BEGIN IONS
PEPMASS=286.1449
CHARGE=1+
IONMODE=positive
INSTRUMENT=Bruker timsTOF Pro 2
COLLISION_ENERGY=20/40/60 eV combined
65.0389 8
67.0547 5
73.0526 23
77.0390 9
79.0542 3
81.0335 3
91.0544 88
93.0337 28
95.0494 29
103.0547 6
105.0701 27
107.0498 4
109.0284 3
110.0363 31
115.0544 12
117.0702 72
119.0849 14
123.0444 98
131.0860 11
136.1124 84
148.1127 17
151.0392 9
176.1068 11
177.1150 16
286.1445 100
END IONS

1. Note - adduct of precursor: [M+H]+
2. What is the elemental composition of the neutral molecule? C17H19NO3
3. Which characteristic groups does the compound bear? amide; phenol; benzene ring
4. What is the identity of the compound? 2-(4-hydroxyphenoxy)-N-(3-phenylpropyl)acetamide
5. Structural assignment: O=C(COc1ccc(O)cc1)NCCCc1ccccc1
